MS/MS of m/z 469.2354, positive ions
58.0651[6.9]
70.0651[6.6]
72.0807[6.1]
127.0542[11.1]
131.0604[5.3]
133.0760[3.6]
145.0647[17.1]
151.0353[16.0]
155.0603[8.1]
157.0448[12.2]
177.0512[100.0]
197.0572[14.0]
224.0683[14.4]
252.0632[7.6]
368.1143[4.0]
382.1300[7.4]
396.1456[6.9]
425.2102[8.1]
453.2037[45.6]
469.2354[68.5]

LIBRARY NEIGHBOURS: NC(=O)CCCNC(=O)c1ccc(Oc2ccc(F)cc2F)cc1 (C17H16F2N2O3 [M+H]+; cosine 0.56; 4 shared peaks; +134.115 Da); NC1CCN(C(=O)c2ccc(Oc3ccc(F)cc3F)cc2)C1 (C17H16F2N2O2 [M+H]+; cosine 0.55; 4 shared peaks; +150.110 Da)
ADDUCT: [M+H]+
NEUTRAL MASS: 468.2274
FORMULA: C27H28N6O2
PRECURSOR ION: C27H29N6O2+
FRAGMENTS: 453.2037 C26H25N6O2+, 425.2102 C25H25N6O+, 155.0603 C10H7N2+
SMILES: COc1ccc(-c2nc3ccc(-c4nc5ccc(N6CCN(C)CC6)cc5[nH]4)cc3[nH]2)cc1OC
INSTRUMENT: Orbitrap ID-X, MSn scans merged into one pseudo-MS2
COLLISION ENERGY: NCE 20/40/60 merged
